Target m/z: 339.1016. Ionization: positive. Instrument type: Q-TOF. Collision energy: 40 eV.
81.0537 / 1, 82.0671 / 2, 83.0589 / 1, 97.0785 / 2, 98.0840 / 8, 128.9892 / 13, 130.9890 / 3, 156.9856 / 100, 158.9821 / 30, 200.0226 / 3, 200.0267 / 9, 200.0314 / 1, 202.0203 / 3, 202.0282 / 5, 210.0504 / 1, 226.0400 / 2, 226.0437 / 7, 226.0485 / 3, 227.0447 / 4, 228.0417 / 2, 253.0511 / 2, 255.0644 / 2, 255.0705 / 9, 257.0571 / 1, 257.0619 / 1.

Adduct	[M+H]+
Formula	C15H16ClFN4O2
Fragments	255.0705 C12H13ClFN2O+; 226.0437 C11H10ClFNO+; 156.9856 C7H3ClFO+; 128.9892 C6H3ClF+; 98.0840 C5H10N2+
Groups	amide; tertiary amine; benzene ring; piperazine; aryl fluoride; aryl chloride
Smiles	Cc1nc(CN2CCN(C(=O)c3ccc(Cl)c(F)c3)CC2)no1
Name	1-(4-chloro-3-fluorobenzoyl)-4-[(5-methyl-1,2,4-oxadiazol-3-yl)methyl]piperazine
